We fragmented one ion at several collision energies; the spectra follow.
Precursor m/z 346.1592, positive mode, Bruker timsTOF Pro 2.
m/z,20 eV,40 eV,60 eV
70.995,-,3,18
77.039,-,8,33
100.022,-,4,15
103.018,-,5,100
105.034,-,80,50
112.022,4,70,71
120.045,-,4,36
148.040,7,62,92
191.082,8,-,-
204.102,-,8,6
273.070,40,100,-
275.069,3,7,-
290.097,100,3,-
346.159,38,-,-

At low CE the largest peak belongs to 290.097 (C14H16N3O2S+); by high CE, 103.018 (C7H3O+) is largest.
1. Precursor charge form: [M+H]+
2. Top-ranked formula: C18H23N3O2S
3. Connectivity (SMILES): N(C)(Cc1cnc(C)s1)C(=O)c1ccc(C(=O)NC(C)(C)C)cc1
